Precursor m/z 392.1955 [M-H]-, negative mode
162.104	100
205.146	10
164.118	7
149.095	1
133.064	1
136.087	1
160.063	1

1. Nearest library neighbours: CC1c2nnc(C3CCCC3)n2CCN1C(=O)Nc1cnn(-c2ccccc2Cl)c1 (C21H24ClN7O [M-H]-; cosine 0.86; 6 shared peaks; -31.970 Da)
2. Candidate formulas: C19H23N9O (+0.6 ppm), C18H36ClN3S2 (-2.9 ppm), C18H30F3N3OS (-8.6 ppm), C20H28FN3O4 (-9.2 ppm); 60 CHNOPSFCl formulas within 10 ppm
3. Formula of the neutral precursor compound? C19H23N9O
4. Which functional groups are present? urea; pyrazole; pyrimidine
5. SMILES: C1CCC(c2nnc3n2CCN(C(=O)Nc2cnn(-c4ncccn4)c2)C3C)C1
6. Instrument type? Bruker timsTOF Pro 2
7. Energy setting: 60 eV
8. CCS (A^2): 209.3
